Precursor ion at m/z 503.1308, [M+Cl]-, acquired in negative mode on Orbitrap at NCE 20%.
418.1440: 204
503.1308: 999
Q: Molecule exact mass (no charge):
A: 468.1632
Q: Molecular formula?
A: C22H28O11
Q: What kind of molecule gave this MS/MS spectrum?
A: Organoheterocyclic compounds > Benzopyrans > 1-benzopyrans
Q: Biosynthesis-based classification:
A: Polyketides > Chromanes
Q: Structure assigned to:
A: Prim-O-glucosylcimifugin
Q: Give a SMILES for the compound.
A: COc1c2c(cc3oc(COC4OC(CO)C(O)C(O)C4O)cc(=O)c13)OC(C(C)(C)O)C2
Q: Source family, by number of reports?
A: Apiaceae
